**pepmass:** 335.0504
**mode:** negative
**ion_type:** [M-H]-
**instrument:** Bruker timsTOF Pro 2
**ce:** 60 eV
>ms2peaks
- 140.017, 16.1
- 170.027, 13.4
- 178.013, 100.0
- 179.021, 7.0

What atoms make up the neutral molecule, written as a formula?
C15H13FN2O4S
Identify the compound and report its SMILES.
c1(-c2ccc(F)cc2)nc(C(=O)N2CCOCC2C(=O)O)cs1
